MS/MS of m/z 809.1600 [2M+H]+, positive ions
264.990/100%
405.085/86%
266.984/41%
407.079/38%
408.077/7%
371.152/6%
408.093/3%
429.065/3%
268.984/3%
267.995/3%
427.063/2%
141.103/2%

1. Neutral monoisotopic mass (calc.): 404.0762
2. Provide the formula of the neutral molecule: C20H18ClFN2O2S
3. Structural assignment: O=C1CC2(CN1)CC(NC(=O)c1c(F)cccc1Sc1ccc(Cl)cc1)C2
4. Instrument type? Bruker timsTOF Pro 2
5. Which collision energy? 40 eV
6. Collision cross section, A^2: 272.2
